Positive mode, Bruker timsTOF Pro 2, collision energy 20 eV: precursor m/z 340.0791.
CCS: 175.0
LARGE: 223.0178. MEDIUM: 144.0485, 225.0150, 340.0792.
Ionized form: [M+H]+. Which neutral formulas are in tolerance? C9H20F2NO6PS (+0.4 ppm), C7H14F4N5O4P (-0.4 ppm), C14H15ClFN5S (-0.7 ppm), C14H17N3O3S2 (+2.0 ppm), C9H17F3NO7P (+6.9 ppm); 93 CHNOPSFCl formulas within 10 ppm. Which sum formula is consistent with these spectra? C14H17N3O3S2. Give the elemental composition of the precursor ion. C14H18N3O3S2+. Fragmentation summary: 223.0178 C9H7N2O3S+; 144.0485 C6H10NOS+. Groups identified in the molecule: amide; sulfone; thioether; pyridine; imidazole. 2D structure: CS(=O)(=O)c1nc(C(=O)N2CCCSCC2)c2ccccn12.
